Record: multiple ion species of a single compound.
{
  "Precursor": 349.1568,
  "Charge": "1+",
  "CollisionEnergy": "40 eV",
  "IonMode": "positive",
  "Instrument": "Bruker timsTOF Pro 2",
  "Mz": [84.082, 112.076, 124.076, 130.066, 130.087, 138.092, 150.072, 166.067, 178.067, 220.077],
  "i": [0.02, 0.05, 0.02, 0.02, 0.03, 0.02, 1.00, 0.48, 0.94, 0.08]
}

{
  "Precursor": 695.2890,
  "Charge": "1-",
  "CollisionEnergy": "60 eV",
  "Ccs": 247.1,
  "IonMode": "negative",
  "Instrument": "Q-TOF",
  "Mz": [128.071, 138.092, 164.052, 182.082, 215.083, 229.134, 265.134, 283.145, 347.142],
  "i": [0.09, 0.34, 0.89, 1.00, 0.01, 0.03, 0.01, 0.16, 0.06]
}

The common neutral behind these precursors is 348.1495 from 349.1568 as [M+H]+, 348.1481 from 695.2890 as [2M-H]-.
Give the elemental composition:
C18H21FN2O4
What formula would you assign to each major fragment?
from the [M+H]+ precursor, 220.077 C12H11FNO2+, 178.067 C10H9FNO+, 166.067 C9H9FNO+, 150.072 C9H9FN+, 112.076 C6H10NO+
Suggested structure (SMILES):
O=C(O)C1CCCN(C(=O)CCN2C(=O)CCc3cc(F)ccc32)C1
